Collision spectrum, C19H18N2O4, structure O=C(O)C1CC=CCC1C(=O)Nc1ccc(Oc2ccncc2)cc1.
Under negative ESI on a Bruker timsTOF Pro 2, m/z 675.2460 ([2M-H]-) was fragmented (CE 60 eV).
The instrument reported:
(293.1295 | 1000),
(151.0399 | 880),
(185.0715 | 783),
(337.1188 | 443),
(319.1081 | 391),
(107.0499 | 189),
(291.1136 | 128),
(133.0289 | 67),
(211.0514 | 37)
CCS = 259.9
